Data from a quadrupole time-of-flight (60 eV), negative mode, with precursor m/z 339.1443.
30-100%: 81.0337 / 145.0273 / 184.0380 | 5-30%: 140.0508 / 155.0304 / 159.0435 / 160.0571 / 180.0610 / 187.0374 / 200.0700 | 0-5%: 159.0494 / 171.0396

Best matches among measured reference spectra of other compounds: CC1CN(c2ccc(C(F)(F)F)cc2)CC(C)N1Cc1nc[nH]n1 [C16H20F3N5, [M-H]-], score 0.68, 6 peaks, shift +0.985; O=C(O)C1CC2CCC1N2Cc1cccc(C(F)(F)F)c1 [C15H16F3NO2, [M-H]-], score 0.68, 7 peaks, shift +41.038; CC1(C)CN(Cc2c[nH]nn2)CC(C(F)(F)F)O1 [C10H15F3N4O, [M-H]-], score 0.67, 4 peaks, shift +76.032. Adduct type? [M-H]-. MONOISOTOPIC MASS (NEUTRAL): 340.1511. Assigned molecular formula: C16H19F3N4O. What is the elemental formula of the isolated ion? C16H18F3N4O-. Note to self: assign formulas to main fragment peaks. 200.0700 C10H9F3N-, 187.0374 C9H6F3O-, 184.0380 C9H5F3N-, 145.0273 C7H4F3-, 81.0337 C5H5O-. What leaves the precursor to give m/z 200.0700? C6H9N3O. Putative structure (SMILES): CC1(C)CN(Cc2c[nH]nn2)CC(c2cccc(C(F)(F)F)c2)O1.
